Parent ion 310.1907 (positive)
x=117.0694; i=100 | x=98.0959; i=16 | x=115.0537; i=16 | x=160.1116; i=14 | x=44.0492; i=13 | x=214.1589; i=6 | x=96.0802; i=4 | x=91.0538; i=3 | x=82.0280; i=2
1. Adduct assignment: [M+H]+
2. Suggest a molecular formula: C19H23N3O
3. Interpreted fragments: 214.1589 C15H20N+; 160.1116 C11H14N+; 117.0694 C9H9+; 115.0537 C9H7+; 98.0959 C6H12N+; 96.0802 C6H10N+; 91.0538 C7H7+; 44.0492 C2H6N+
4. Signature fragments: 91.0538 = benzyl/tropylium
5. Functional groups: tertiary amine; benzene ring; piperidine; pyrimidine
6. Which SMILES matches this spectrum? c1cnc(OCC2CCCN(C3Cc4ccccc4C3)C2)nc1
7. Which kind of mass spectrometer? Orbitrap ID-X
8. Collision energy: NCE 60%
